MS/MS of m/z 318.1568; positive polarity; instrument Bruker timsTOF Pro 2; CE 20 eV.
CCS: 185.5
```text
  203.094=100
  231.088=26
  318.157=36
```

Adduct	[M+H]+
Candidate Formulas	C15H19N5O3 (+2.3 ppm), C15H27NO2S2 (+3.8 ppm), C10H25F2N5S2 (-7.6 ppm); 31 CHNOPSFCl formulas within 10 ppm
Formula	C15H19N5O3
Neutral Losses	C4H9NO (morpholine) to 231.088
Smiles	CCC(NC(=O)c1ccc2nncn2c1)C(=O)N1CCOCC1
